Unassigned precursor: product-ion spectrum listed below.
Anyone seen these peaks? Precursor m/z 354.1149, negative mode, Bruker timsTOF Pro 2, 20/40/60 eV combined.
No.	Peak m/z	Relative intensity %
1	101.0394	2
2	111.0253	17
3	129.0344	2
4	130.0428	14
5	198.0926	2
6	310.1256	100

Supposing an [M-H]- ion, M works out to 354.1149 + 1.0073 = 355.1222 Da.
Formula: C20H18FNO4, +0.5 ppm, RDBE 12 (one of 79 candidates at 10 ppm).
Going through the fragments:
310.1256 C19H17FNO2-, loss of carbon dioxide (CO2)
130.0428 C9H6O-, loss of C11H11FNO3
111.0253 C6H4FO-, loss of C14H13NO3
Substructure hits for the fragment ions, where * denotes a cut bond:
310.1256 *c1cc2cc(CN3CCC(Oc4cccc(F)c4)C3)ccc2o1
130.0428 *Cc1ccc2oc(*)cc2c1
111.0253 *Oc1cccc(F)c1
Structure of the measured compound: 5-{[3-(3-fluorophenoxy)pyrrolidin-1-yl]methyl}-1-benzofuran-2-carboxylic acid, C20H18FNO4, O=C(O)c1cc2cc(CN3CCC(Oc4cccc(F)c4)C3)ccc2o1.
